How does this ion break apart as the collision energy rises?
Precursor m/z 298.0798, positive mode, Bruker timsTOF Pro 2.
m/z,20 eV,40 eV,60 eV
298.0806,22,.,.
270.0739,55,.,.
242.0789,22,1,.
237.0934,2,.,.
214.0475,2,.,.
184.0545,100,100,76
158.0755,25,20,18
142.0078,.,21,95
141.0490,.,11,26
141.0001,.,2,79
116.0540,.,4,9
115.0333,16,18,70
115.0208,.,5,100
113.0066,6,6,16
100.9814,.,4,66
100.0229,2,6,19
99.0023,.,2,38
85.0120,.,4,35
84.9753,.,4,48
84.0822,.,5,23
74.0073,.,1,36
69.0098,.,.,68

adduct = [M+H]+
fragments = 184.0545 C7H10N3OS+; 158.0755 C6H12N3S+; 142.0078 C4H4N3OS+; 141.0490 C6H9N2S+; 141.0001 C4H3N3OS+; 115.0333 C4H7N2S+; 99.0023 C3H3N2S+
formula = C11H15N5OS2
smiles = s1c(CC(C)C)nnc1NC(=O)c1snnc1CC
name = 4-ethyl-N-[5-(2-methylpropyl)-1,3,4-thiadiazol-2-yl]-1,2,3-thiadiazole-5-carboxamide
